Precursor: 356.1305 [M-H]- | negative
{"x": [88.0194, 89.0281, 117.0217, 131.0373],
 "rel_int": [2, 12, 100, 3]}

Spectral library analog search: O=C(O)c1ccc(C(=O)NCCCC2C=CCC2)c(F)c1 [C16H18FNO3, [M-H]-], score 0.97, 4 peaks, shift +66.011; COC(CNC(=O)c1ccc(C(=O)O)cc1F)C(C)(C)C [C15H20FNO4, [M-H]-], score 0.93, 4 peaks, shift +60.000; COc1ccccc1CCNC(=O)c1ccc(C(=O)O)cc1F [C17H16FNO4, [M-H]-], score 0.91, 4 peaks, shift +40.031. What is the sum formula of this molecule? C20H20FNO4. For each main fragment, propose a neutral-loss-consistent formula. 131.0373 C8H5NO-; 117.0217 C7H3NO-. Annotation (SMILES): COc1ccccc1C1(CNC(=O)c2ccc(C(=O)O)cc2F)CCC1. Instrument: Bruker timsTOF Pro 2. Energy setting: 40 eV. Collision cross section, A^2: 193.0.
